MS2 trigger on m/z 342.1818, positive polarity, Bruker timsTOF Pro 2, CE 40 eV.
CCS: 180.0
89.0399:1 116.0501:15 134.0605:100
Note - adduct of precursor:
[M+H]+
Candidate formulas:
C12H29ClN5O2P (-0.6 ppm), C19H23N3O3 (+1.7 ppm), C14H23F4N3O2 (+5.5 ppm), C15H19N9O (+9.6 ppm); 40 CHNOPSFCl formulas within 10 ppm
Write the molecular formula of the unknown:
C19H23N3O3
Label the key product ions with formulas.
134.0605 C8H8NO+, 116.0501 C8H6N+
Going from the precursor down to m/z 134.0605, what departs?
C11H16N2O2
Write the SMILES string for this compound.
O=C(N)c1ccccc1COC(=O)c1cc(C2CC2)n(C(C)(C)C)n1
